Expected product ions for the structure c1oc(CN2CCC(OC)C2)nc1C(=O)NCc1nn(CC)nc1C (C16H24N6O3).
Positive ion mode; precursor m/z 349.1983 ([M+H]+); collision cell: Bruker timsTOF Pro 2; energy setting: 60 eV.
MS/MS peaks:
80.0507 2 [C5H6N+], 82.0659 54 [C5H8N+], 84.0816 12 [C5H10N+], 85.0657 7 [C5H9O+], 86.0608 24 [C4H8NO+]
96.0560 13 [C4H6N3+], 114.0919 100 [C6H12NO+], 124.0871 8 [C6H10N3+]
Collision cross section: 192.9
